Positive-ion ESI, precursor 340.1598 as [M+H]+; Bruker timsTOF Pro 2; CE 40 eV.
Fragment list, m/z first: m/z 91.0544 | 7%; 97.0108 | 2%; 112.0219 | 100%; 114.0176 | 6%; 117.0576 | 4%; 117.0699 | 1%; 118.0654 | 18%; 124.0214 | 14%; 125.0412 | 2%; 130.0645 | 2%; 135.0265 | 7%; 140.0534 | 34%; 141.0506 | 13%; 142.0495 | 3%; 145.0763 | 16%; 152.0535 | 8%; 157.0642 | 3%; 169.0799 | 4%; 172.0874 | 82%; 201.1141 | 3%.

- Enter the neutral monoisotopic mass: 339.1518
- Fragment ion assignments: 172.0874 C10H10N3+, 152.0535 C8H10NS+, 140.0534 C7H10NS+, 135.0265 C8H7S+, 124.0214 C6H6NS+, 118.0654 C8H8N+, 112.0219 C5H6NS+, 91.0544 C7H7+
- Identify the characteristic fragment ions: 91.0544 = benzyl/tropylium
- Neutral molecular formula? C18H21N5S
- Rings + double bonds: 11
- Please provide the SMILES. CC(NCc1cnc(C2CCC2)s1)c1ccc(-n2cncn2)cc1
